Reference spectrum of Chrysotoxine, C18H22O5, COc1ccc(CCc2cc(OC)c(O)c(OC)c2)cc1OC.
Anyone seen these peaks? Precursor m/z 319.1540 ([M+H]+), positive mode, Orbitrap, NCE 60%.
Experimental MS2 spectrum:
79.0539 <29>, 91.0539 <69>, 93.0696 <29>, 95.0487 <23>, 103.0539 <47>, 105.0696 <45>, 107.0488 <25>, 119.0488 <18>, 120.0567 <20>, 121.0645 <44>, 133.0645 <24>, 134.0724 <35>, 135.0438 <36>, 150.0673 <100>, 151.0385 <12>, 151.0751 <67>, 165.0909 <41>, 166.0623 <25>
